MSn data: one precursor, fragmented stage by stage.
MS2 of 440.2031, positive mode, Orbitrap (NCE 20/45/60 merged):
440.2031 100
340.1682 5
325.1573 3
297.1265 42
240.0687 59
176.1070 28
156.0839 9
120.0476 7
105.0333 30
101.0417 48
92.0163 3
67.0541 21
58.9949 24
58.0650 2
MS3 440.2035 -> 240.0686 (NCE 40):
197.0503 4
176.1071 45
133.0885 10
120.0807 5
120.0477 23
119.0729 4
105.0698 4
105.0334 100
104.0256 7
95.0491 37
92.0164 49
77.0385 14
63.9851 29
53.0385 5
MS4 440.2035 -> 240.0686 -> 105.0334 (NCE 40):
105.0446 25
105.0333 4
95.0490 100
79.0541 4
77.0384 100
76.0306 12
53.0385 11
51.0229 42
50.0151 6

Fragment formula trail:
C21H34N3O3S2+ -(C10H20N2S)-> C11H14NO3S+ -(C4H9NO2S)-> C7H5O+
State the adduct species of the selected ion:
[M+H]+
MolecularFormula:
C21H33N3O3S2
Suggested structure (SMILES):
c1cc(C(=O)N2CCCN(C3CCSCC3)CC2)ccc1S(=O)(=O)N(CC)CC
